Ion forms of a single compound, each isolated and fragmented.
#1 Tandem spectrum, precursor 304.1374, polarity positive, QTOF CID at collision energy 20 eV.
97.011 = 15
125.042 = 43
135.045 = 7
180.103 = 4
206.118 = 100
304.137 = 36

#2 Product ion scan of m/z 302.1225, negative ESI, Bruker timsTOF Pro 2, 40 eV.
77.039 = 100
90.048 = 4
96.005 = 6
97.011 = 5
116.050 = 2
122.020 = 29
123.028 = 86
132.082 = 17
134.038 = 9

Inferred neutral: 303.1301 from 304.1374 as [M+H]+; 303.1298 from 302.1225 as [M-H]-
Q: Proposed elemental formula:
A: C17H21NO2S
Q: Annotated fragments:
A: from the [M-H]- precursor, 134.038 C8H6O2-; 132.082 C9H10N-; 123.028 C7H7S-; 122.020 C7H6S-; 77.039 C6H5-
Q: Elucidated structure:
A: c1(CC(C)N(CC)Cc2cccc(C(=O)O)c2)ccsc1
